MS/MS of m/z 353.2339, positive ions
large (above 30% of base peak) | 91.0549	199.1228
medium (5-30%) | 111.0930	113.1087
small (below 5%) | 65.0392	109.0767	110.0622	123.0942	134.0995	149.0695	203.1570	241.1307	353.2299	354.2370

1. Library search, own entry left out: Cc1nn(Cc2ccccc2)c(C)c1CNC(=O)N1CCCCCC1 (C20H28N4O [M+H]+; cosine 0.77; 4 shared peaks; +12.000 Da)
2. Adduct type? [M+H]+
3. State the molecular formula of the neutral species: C21H28N4O
4. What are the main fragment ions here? 199.1228 C13H15N2+, 113.1087 C6H13N2+, 91.0549 C7H7+
5. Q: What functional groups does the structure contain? amide, tertiary amine, benzene ring, pyrrolidine, pyrazole
6. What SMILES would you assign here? Cc1n[nH]c(C)c1CCC(=O)N1CC2CN(Cc3ccccc3)CC2C1
7. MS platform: Bruker timsTOF Pro 2
8. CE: 40 eV
9. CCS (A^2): 184.1
